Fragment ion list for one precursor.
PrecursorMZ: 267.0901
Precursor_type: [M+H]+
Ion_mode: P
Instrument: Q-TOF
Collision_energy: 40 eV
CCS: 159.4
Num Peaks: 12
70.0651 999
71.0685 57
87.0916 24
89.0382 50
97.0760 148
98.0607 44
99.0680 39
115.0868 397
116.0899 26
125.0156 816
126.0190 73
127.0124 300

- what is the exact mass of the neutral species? 266.0822
- Give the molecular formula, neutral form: C13H15ClN2O2
- Substructures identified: amide; lactam; benzene ring; aryl chloride
- Identity: 2-(3-chlorophenyl)-N-(2-oxopiperidin-3-yl)acetamide
- Output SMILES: O=C(Cc1cccc(Cl)c1)NC1CCCNC1=O
